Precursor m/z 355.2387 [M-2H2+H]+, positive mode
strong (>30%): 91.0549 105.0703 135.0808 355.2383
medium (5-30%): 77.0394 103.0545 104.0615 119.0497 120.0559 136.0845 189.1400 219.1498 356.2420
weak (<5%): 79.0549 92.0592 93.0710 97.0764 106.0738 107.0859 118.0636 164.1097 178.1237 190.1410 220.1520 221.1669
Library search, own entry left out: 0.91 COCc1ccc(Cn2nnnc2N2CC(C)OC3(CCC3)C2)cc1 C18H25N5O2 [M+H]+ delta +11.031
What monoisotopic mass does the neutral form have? 358.2620
Which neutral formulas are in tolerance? C22H34N2O2 (+1.9 ppm), C12H32F2N8O2 (+3.1 ppm), C18H30N8 (+9.4 ppm); 15 CHNOPSFCl formulas within 10 ppm
Deduce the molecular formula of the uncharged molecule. C22H34N2O2
Can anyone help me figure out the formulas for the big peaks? 219.1498 C13H19N2O+; 135.0808 C9H11O+; 105.0703 C8H9+; 103.0545 C8H7+; 91.0549 C7H7+
Does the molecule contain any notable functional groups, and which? amide, alcohol, tertiary amine, benzene ring
Output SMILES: O=C(CC1CCCCC1O)NCC1CCCCN(Cc2ccccc2)C1
Substance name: N-[(1-benzylazepan-3-yl)methyl]-2-[(1S,2R)-2-hydroxycyclohexyl]acetamide
Instrument: Bruker timsTOF Pro 2
Which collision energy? stepped 20/40/60 eV
CCS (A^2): 202.2
